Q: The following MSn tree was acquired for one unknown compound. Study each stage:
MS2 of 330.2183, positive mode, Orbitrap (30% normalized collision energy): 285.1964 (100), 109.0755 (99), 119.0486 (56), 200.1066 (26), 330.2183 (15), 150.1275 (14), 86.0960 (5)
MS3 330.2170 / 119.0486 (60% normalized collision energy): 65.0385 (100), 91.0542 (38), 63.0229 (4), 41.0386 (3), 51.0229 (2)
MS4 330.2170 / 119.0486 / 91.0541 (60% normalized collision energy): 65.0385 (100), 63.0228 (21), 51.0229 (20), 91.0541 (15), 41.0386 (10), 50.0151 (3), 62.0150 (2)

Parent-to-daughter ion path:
C19H28N3O2+, minus C11H21N3O gives C8H7O+, minus CO gives C7H7+
adduct: [M+H]+
formula: C19H27N3O2
smiles: N1(C(=O)c2ccc(C)cc2)CCC(C(N)=O)(N2CCCCC2)CC1
